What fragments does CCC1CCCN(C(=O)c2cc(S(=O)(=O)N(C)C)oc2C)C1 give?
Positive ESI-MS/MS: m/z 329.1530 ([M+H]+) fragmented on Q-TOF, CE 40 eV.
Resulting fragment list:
large, 30-100% at m/z 216.033 / 124.076.
medium, 5-30% at m/z 192.139 / 192.103 / 152.071 / 140.108 / 109.029 / 108.012 / 96.081 / 82.066.
small, 0-5% at m/z 329.154 / 236.129 / 178.124 / 164.108 / 112.112 / 92.017.
